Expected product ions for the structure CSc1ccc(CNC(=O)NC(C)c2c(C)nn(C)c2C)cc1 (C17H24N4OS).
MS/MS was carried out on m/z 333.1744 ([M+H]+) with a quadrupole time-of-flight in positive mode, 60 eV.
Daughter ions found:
	{80.0505, 11} (C5H6N+)
	{81.0581, 9}
	{111.0922, 43} (C6H11N2+)
	{121.0765, 10} (C7H9N2+)
	{122.0191, 12} (C7H6S+)
	{122.0839, 15} (C7H10N2+)
	{137.0426, 15} (C8H9S+)
	{137.1080, 100} (C8H13N2+)
CCS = 172.4
